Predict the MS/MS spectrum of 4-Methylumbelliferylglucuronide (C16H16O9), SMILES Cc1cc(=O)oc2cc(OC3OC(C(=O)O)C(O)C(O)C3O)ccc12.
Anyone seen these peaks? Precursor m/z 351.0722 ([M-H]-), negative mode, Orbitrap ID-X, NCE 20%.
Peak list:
strong (>30%): 113.0240 175.0396
medium (5-30%): 59.0134 85.0290 95.0134 99.0083 103.0032 175.0242 351.0708
weak (<5%): 75.0083 117.0189 129.0189
